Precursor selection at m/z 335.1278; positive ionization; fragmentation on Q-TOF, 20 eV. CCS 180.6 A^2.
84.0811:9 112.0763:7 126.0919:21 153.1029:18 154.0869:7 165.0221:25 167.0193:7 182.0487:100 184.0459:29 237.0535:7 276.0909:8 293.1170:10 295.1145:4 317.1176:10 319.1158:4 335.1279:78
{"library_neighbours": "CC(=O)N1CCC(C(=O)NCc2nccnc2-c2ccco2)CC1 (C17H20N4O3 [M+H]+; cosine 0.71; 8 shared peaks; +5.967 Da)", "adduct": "[M+H]+", "neutral_mass": "334.1197", "formula": "C16H19ClN4O2", "fragments": "317.1176 C16H18ClN4O+, 293.1170 C14H18ClN4O+, 276.0909 C14H15ClN3O+, 182.0487 C8H9ClN3+, 165.0221 C8H6ClN2+, 153.1029 C8H13N2O+, 126.0919 C7H12NO+, 84.0811 C5H10N+", "groups": "amide; benzene ring; imidazole; aryl chloride", "smiles": "C=C(C)CC(NC(C)=O)C(=O)NCc1nc2cc(Cl)ccc2[nH]1"}
